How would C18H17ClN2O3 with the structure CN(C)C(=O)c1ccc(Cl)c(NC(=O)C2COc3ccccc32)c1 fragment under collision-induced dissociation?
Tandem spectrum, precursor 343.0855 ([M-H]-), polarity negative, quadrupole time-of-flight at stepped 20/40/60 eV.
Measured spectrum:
119.050=9 [C8H7O-]
133.029=100 [C8H5O2-]
161.072=5 [C9H9N2O-]
197.049=8 [C9H10ClN2O-]
343.086=21 [C18H16ClN2O3-]
Ion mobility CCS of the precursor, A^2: 183.2
